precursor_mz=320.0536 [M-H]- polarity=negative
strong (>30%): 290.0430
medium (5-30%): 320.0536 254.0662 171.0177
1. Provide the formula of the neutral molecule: C11H11ClF3N5O
2. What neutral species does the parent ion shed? CH2O (formaldehyde) to 290.0430
3. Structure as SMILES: Cn1cnnc1C(CO)Nc1ncc(C(F)(F)F)cc1Cl
4. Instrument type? Bruker timsTOF Pro 2
5. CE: 20 eV
6. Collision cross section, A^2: 163.7
